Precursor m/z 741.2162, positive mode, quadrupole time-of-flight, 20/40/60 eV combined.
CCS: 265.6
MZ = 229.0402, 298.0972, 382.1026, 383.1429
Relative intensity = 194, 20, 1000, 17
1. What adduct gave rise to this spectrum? [2M+Na]+
2. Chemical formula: C18H21N3OS2
3. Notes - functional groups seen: tertiary amine, pyrrolidine, thiophene, pyrimidine
4. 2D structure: Cc1sc2nc(C(C)N3CCCC3c3ccsc3)[nH]c(=O)c2c1C
